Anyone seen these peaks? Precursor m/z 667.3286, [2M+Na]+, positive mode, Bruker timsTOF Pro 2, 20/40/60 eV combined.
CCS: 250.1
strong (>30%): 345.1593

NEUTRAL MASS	322.1693
FORMULA	C17H23FN2O3
